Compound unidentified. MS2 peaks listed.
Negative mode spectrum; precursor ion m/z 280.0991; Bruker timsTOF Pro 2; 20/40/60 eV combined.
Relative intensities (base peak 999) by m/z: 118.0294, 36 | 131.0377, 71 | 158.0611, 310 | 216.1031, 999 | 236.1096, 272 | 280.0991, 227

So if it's [M-H]-, the molecule itself is 280.0991 + 1.0073 = 281.1064 Da.
Taking C14H16FNO4 from the 26 candidates at 10 ppm (+0.1 ppm error, RDBE 7).
Diagnostic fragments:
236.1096 C13H15FNO2-, loss of carbon dioxide (CO2)
216.1031 C13H14NO2-, loss of CHFO2
158.0611 C10H8NO-, loss of C4H7FO3
131.0377 C8H5NO-, loss of C6H10FO3
118.0294 C7H4NO-, loss of C7H11FO3
With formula C14H16FNO4, the structure that explains the spectrum is O=C(O)c1ccc(NC(=O)CC2CCOCC2)c(F)c1.
